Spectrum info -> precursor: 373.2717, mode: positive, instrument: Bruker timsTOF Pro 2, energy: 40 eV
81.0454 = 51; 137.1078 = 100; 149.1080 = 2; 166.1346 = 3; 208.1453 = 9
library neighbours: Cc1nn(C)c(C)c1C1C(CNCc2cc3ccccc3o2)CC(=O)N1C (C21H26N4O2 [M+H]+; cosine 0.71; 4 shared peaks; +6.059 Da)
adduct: [M+H]+
formula: C20H32N6O
groups: lactam, secondary amine, pyrazole
smiles: C1(=O)CC(CNCc2cnn(CC(C)C)c2)C(c2c(C)nn(C)c2C)N1C
